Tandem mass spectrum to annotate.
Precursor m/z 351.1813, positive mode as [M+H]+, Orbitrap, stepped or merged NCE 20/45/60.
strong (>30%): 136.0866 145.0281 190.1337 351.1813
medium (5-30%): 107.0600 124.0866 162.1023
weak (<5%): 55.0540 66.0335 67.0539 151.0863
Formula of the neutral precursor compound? C20H22N4O2
SMILES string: Cc1cc(N2CCC(NC(=O)c3cc4ccccc4o3)CC2)nc(C)n1
